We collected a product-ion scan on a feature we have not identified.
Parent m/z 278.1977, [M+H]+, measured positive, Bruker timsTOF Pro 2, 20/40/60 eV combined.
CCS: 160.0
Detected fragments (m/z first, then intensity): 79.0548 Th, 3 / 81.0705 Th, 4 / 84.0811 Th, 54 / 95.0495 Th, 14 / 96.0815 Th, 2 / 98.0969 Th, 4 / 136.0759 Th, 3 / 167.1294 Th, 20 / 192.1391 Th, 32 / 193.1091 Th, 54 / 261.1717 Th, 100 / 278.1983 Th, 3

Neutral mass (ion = [M+H]+): 278.1977 - 1.0073 = 277.1904 Da.
Of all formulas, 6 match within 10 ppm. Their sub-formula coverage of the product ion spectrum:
C14H23N5O +0.6 ppm, 100%
C14H31NS2 +2.3 ppm, 73%
C12H28N3O2P -5.4 ppm, 82%
In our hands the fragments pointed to C14H23N5O: +0.6 ppm, RDBE 6.
MS2 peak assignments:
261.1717 C14H21N4O+, loss of ammonia (H3N)
193.1091 C9H13N4O+, loss of C5H11N
192.1391 C12H18NO+, loss of C2H6N4
167.1294 C8H15N4+, loss of C6H9NO
95.0495 C6H7O+, loss of C8H17N5
84.0811 C5H10N+, loss of C9H14N4O; tetrahydropyridinium (piperidine type)
81.0705 C6H9+, loss of C8H15N5O
Confirmed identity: 2-amino-2-cyclopropyl-1-{3-[(1H-1,2,4-triazol-1-yl)methyl]piperidin-1-yl}propan-1-one, C14H23N5O, CC(N)(C(=O)N1CCCC(Cn2cncn2)C1)C1CC1
